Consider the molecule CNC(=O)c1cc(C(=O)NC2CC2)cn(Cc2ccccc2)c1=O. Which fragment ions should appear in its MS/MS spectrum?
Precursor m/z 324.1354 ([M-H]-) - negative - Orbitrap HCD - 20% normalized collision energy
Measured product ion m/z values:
[41.998:0.07]
[82.030:0.05]
[184.077:0.05]
[204.041:0.14]
[232.072:0.13]
[233.080:0.21]
[239.082:0.08]
[241.097:1.00]
[267.113:0.24]
[295.095:0.08]
[322.118:0.08]
[324.134:0.81]
